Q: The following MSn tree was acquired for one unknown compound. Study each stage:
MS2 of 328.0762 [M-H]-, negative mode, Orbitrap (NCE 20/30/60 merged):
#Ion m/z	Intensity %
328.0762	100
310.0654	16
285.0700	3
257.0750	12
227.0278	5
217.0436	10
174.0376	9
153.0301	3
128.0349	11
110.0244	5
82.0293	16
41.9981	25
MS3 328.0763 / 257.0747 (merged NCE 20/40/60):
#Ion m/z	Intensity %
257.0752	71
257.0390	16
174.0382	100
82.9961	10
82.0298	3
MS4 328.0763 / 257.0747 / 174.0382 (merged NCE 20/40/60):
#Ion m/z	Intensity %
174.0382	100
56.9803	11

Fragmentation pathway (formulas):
C16H14N3O3S-, minus C2HNO2 gives C14H13N2OS-, minus C4H5NO gives C10H8NS-
Which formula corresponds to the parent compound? C16H15N3O3S
Structural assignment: Cc1nc(-c2cccs2)ccc1C(=O)NC1CCC(=O)NC1=O
